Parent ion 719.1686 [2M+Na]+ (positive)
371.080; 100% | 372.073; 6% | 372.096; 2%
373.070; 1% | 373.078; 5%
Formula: C15H16N4O4S
Rdbe: 10
Instrument: Bruker timsTOF Pro 2
Collision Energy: 20 eV
Ccs: 263.9
